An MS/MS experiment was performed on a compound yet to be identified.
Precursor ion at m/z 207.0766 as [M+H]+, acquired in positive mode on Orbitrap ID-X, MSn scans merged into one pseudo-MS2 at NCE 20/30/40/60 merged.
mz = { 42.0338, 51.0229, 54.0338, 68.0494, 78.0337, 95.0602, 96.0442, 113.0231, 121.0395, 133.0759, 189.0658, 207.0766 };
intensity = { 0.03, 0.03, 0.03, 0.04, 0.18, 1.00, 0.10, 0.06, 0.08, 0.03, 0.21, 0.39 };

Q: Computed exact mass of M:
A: 206.0691
Q: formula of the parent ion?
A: C10H11N2O3+
Q: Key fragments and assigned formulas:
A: 189.0658 C10H9N2O2+; 121.0395 C6H5N2O+; 96.0442 C5H6NO+; 95.0602 C5H7N2+; 78.0337 C5H4N+
Q: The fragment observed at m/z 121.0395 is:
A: C6H5N2O+
Q: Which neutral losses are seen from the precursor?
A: H2O (water) to 189.0658
Q: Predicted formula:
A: C10H10N2O3
Q: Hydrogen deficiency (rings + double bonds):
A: 7
Q: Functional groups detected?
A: carboxylic acid, amide, pyridine
Q: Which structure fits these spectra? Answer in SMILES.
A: O=C(O)C1CC1C(=O)Nc1ccncc1
